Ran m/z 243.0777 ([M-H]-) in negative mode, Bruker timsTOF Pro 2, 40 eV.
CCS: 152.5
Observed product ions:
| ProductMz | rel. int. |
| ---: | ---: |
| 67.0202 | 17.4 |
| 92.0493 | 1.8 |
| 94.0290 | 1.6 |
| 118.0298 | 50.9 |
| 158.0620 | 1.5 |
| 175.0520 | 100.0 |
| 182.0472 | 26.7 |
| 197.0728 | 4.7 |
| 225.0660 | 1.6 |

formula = C13H12N2O3
smiles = CNC(=O)c1ccccc1NC(=O)c1ccco1
